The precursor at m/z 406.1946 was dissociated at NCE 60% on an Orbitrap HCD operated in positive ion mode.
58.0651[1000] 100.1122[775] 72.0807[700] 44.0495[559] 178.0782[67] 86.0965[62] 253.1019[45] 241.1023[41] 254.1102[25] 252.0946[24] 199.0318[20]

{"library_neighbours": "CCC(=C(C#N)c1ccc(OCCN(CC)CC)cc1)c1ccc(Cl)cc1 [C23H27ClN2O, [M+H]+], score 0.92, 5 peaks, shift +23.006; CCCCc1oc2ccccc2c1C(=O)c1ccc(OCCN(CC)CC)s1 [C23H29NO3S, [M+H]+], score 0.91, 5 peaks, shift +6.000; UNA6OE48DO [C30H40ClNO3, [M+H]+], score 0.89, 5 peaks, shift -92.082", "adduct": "[M+H]+", "candidate_formulas": "C15H31Cl2F2N5O (-0.1 ppm), C18H26F3N3O4 (-0.5 ppm), C26H28ClNO (+3.4 ppm), C16H26ClF2N7O (+4.4 ppm); 53 CHNOPSFCl formulas within 5 ppm", "formula": "C26H28ClNO", "fragments": "178.0782 C14H10+, 100.1122 C6H14N+, 72.0807 C4H10N+, 58.0651 C3H8N+, 44.0495 C2H6N+", "groups": "tertiary amine; benzene ring", "smiles": "CCN(CC)CCOc1ccc(C(=C(Cl)c2ccccc2)c2ccccc2)cc1", "name": "Enclomiphene"}
